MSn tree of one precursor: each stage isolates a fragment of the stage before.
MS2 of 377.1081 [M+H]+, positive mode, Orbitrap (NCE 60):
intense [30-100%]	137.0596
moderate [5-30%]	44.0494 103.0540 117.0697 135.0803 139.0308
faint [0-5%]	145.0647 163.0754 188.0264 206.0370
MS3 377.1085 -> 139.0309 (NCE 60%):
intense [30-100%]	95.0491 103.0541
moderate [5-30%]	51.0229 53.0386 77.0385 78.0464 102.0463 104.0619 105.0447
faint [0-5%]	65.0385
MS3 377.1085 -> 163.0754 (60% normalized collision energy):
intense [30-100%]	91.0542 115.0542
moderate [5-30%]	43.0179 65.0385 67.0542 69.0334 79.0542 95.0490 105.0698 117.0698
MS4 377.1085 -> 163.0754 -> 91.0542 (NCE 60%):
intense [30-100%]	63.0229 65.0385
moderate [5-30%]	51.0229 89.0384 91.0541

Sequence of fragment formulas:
C19H22ClN2O2S+ -(C11H14N2O2S)-> C8H8Cl+
C19H22ClN2O2S+ -(C9H11ClN2S)-> C10H11O2+ -(C3H4O2)-> C7H7+
Question: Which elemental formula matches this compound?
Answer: C19H21ClN2O2S
Question: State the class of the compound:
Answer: Organoheterocyclic compounds > Benzazepines
Question: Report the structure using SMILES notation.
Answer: Oc1cc2c(cc1O)CN(C(=S)NCCc1ccc(Cl)cc1)CCC2
Question: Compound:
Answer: TO0A0464
